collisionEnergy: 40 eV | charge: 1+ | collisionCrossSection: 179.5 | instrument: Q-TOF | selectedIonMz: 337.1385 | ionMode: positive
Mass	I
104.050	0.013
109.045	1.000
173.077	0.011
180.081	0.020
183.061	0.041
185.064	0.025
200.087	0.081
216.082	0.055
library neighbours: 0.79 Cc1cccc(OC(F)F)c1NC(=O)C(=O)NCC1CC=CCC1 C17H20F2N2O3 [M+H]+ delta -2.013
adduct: [M+H]+
neutral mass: 336.1308
formula: C17H21FN2O2S
fragments: 200.087 C13H11FN+; 183.061 C13H8F+; 109.045 C7H6F+
groups: aniline nitrogen, sulfonamide, benzene ring, aryl fluoride
smiles: CCN(CC)S(=O)(=O)c1ccc(NCc2ccccc2F)cc1
